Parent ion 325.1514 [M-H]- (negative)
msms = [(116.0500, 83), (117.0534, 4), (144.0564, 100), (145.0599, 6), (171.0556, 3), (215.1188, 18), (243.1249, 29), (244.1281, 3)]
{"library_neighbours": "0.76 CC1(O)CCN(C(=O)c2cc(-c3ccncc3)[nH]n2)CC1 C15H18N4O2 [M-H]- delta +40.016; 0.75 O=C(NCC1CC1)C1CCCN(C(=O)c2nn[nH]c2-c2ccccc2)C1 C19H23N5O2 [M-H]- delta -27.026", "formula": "C15H18N8O", "fragments": "243.1249 C13H15N4O-, 144.0564 C8H6N3-", "smiles": "CC(C)CN(Cc1nnn[nH]1)C(=O)c1ccc(-n2ccnn2)cc1", "instrument": "Bruker timsTOF Pro 2", "collision_energy": "40 eV", "ccs": "182.8"}
